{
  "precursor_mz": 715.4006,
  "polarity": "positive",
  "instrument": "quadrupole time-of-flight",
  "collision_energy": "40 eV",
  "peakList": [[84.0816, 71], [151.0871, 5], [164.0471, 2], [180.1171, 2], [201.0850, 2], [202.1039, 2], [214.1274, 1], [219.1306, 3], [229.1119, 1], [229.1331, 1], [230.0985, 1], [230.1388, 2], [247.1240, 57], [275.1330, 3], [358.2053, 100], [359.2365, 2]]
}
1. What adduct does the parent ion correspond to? [2M+H]+
2. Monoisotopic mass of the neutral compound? 357.1965
3. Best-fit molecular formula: C19H24FN5O
4. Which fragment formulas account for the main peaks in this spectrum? 84.0816 C5H10N+
5. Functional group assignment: amide, secondary amine, benzene ring, piperidine, pyrrolidine, aryl fluoride
6. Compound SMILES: CC1CCN(C(=O)c2cn(C3CCCNC3)nn2)C1c1cccc(F)c1
